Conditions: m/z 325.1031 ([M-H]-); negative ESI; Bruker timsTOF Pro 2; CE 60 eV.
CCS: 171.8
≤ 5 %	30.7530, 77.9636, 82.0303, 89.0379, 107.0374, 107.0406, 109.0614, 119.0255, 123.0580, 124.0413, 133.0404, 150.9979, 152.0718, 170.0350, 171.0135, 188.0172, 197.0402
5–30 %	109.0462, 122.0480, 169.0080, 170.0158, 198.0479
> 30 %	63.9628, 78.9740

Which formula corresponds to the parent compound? C15H19FN2O3S. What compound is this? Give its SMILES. O=C1CCC(NS(=O)(=O)Cc2cccc(F)c2)C2(CCC2)N1.
